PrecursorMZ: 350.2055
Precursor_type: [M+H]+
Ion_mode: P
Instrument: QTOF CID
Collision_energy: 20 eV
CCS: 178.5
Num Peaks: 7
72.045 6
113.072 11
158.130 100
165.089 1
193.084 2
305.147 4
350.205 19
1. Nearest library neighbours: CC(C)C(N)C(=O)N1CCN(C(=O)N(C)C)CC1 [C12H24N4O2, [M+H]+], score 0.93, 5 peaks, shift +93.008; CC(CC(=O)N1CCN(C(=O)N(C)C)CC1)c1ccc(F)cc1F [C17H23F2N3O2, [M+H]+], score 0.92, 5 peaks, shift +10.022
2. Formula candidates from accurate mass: C16H26F3N3O2 (+1.5 ppm), C13H28ClN7O2 (-3.1 ppm), C19H23N7 (-9.4 ppm); 29 CHNOPSFCl formulas within 10 ppm
3. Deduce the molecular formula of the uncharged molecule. C16H26F3N3O2
4. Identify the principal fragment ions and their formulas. 305.147 C14H20F3N2O2+; 158.130 C7H16N3O+; 113.072 C5H9N2O+; 72.045 C3H6NO+
5. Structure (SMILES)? CN(C)C(=O)N1CCN(C(=O)CC2CCC(C(F)(F)F)CC2)CC1
